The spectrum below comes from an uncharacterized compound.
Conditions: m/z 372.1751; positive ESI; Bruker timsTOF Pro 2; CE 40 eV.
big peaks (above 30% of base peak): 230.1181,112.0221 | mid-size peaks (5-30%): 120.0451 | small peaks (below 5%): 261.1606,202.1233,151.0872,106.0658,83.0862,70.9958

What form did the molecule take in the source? [M+H]+. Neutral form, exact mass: 371.1667. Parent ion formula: C20H26N3O2S+. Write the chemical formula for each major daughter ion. 230.1181 C14H16NO2+, 120.0451 C7H6NO+, 112.0221 C5H6NS+, 106.0658 C7H8N+, 83.0862 C6H11+. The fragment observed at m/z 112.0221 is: C5H6NS+. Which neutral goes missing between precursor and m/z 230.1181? C6H10N2S. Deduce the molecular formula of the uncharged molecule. C20H25N3O2S. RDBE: 10. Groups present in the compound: amide; benzene ring; thiazole. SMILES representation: O=C(c1cccc(NC(=O)C2CCCCC2)c1)N(C)Cc1cnc(C)s1. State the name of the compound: 3-cyclohexaneamido-N-methyl-N-[(2-methyl-1,3-thiazol-5-yl)methyl]benzamide.
